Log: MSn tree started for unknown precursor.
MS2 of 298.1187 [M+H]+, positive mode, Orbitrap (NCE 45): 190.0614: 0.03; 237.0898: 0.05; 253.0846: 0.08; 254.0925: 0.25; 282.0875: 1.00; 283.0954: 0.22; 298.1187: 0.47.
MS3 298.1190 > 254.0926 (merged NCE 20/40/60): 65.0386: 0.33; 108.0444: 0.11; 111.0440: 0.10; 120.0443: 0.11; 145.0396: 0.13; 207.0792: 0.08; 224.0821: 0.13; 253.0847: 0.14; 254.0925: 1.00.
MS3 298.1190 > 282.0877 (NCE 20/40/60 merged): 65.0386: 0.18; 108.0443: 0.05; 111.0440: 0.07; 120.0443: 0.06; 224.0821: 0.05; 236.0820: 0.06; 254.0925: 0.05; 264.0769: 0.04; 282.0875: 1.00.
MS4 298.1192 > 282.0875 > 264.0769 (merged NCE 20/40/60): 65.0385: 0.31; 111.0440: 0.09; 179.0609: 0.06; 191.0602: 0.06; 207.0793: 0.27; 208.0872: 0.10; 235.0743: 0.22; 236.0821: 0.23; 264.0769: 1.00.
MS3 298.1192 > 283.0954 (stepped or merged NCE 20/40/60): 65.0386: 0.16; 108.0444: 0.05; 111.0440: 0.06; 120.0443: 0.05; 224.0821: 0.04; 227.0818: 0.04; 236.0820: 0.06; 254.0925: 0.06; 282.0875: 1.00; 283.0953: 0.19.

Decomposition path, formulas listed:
C16H16N3O3+ -(C2H4O)-> C14H12N3O2+
C16H16N3O3+ -(CH4)-> C15H12N3O3+ -(H2O)-> C15H10N3O2+
C16H16N3O3+ -(CH3)-> C15H13N3O3+
formula	C16H15N3O3
class	Benzodiazines
name	JANEX-1
smiles	COc1cc2ncnc(Nc3ccc(O)cc3)c2cc1OC
